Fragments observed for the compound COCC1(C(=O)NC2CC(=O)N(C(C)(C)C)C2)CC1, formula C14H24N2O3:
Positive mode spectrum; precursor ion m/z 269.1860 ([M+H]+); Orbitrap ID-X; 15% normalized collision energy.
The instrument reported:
213.1237,1.00
130.0861,0.74
269.1863,0.30
84.0442,0.12
140.1069,0.11
113.0595,0.09
81.0332,0.02
